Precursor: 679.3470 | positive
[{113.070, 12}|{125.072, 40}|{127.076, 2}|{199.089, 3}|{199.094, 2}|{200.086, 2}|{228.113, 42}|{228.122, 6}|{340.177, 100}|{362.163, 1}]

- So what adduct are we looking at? [2M+H]+
- Mass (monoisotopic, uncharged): 339.1695
- Molecular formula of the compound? C18H21N5O2
- Report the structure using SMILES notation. Cc1cc(C)n(-c2ccc(C(=O)NCc3cnn(CCO)c3)cc2)n1
- Which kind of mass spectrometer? Bruker timsTOF Pro 2
- Which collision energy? 40 eV
- CCS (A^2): 246.7
